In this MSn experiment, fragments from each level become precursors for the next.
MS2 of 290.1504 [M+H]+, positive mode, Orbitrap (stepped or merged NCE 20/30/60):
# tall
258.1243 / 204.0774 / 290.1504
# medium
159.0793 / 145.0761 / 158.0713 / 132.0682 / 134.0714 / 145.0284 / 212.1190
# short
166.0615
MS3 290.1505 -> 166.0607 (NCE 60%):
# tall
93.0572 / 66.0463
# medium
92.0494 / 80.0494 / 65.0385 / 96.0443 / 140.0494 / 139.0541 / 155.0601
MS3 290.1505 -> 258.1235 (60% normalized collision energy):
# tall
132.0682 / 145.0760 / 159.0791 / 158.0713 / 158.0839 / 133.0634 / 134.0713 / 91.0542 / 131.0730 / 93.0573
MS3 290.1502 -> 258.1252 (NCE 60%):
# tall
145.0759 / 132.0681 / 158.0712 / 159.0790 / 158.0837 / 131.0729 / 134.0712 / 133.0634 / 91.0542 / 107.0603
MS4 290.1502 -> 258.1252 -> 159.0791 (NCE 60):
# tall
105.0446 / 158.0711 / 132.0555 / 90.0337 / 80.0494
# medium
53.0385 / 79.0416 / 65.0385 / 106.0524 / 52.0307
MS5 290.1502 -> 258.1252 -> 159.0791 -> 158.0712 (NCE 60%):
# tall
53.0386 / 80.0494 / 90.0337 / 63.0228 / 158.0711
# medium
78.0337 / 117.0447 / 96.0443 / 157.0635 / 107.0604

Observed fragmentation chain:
C15H20N3O3+ -(C8H12O)-> C7H8N3O2+
C15H20N3O3+ -(CH4O)-> C14H16N3O2+ -(C5H7O2)-> C9H9N3+ -(H)-> C9H8N3+
formula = C15H19N3O3
smiles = COC1C2CC3CN(c4ncc(C)cc4[N+](=O)[O-])C1C3C2
